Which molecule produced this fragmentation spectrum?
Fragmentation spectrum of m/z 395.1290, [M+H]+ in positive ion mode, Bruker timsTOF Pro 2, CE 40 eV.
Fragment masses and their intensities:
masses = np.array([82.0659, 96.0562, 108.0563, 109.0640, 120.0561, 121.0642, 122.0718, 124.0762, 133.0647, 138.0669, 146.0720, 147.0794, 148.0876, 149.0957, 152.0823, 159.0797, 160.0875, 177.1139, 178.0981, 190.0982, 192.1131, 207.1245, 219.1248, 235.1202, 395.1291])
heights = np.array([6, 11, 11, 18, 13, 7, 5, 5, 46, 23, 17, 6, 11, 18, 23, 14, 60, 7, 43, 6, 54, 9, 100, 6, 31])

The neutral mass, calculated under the [M+H]+ assumption, is 395.1290 - 1.0073 = 394.1217 Da.
Mass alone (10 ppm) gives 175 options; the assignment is C18H20ClFN4O3, error +2.4 ppm, RDBE 10.
Assigned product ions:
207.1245 C10H15N4O+, loss of C8H6ClFO2
192.1131 C10H14N3O+, loss of C8H7ClFNO2
177.1139 C9H13N4+, loss of C9H8ClFO3
152.0823 C7H10N3O+, loss of C11H11ClFNO2
120.0561 C6H6N3+, loss of C12H15ClFNO3
96.0562 C4H6N3+, loss of C14H15ClFNO3
82.0659 C5H8N+, loss of C13H13ClFN3O3
The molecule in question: 2-(2-chloro-4-fluorophenoxy)-N-{[(2S,4S)-4-methoxy-1-(pyrimidin-4-yl)pyrrolidin-2-yl]methyl}acetamide (C18H20ClFN4O3), SMILES COC1CC(CNC(=O)COc2ccc(F)cc2Cl)N(c2ccncn2)C1.
